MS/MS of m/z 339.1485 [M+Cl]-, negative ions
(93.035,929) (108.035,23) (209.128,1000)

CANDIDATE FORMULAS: C10H24N8OS (-0.9 ppm), C17H24N2O3 (+1.3 ppm), C15H26F2N2S (+2.0 ppm); 15 CHNOPSFCl formulas within 10 ppm
FORMULA: C17H24N2O3
PRECURSOR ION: C17H24ClN2O3-
SMILES: O=C(CCOc1ccccc1)NC(C)C(=O)NC1CCCC1
INSTRUMENT: Bruker timsTOF Pro 2
COLLISION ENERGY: stepped 20/40/60 eV
CCS: 183.5
